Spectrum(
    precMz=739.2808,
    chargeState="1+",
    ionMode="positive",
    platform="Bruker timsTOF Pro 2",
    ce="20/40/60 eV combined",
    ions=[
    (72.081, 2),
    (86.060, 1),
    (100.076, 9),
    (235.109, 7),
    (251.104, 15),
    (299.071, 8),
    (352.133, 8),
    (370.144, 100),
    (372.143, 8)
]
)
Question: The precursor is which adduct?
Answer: [2M+H]+
Question: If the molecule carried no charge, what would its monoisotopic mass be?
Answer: 369.1358
Question: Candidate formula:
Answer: C16H23N3O5S
Question: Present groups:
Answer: amide; phenol; tertiary amine; sulfonamide; benzene ring; morpholine; pyrrolidine
Question: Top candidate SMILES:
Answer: CN1CCOC(C(=O)Nc2cc(S(=O)(=O)N3CCCC3)ccc2O)C1
